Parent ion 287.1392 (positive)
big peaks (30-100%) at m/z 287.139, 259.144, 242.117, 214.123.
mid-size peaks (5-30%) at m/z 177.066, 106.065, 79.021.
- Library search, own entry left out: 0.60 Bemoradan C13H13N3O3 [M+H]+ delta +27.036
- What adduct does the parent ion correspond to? [M+H-H2O]+
- Molecular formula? C16H20N2O4
- Assign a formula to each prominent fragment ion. 259.144 C15H19N2O2+, 242.117 C15H16NO2+, 214.123 C14H16NO+, 177.066 C9H9N2O2+, 106.065 C7H8N+
- Groups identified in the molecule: carboxylic acid; amide; benzene ring
- Suggested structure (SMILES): NC(=O)Cc1ccc(NC(=O)C2CCCC(C(=O)O)C2)cc1
- Instrument: Orbitrap ID-X
- Collision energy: NCE 20%
